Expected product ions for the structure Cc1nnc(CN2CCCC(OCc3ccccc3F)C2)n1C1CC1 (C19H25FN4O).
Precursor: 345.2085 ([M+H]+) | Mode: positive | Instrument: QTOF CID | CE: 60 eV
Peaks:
DOMINANT (over 30%) | 109.045 [C7H6F+]
INTERMEDIATE (5 to 30%) | 83.030 / 98.097 [C6H12N+]
MINOR (up to 5%) | 70.066 [C4H8N+] / 96.081 [C6H10N+]
